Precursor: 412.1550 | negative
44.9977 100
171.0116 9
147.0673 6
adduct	[M+HCOO]-
neutral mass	367.1566
formula	C17H25N3O4S
precursor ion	C18H26N3O6S-
fragments	171.0116 C7H7O3S-
smiles	O=S(=O)(c1ccc(OC)cc1)N1CC(NC(=O)N2CCC(C)CC2)C1
instrument	Orbitrap ID-X
collision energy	NCE 60
